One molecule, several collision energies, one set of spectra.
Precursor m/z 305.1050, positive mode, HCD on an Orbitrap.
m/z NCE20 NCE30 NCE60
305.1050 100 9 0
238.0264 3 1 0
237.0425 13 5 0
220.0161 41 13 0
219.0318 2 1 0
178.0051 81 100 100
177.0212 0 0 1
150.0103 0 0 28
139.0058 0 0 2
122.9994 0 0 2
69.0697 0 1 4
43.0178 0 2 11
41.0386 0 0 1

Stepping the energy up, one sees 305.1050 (C16H18ClN2O2+) lose its lead to 178.0051 (C9H5ClNO+).
Question: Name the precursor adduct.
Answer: [M+H]+
Question: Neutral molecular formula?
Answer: C16H17ClN2O2
Question: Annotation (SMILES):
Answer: Cc1onc(-c2ccccc2Cl)c1C(=O)NC1CCCC1
Question: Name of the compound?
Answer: 3-(2-chlorophenyl)-N-cyclopentyl-5-methyl-1,2-oxazole-4-carboxamide
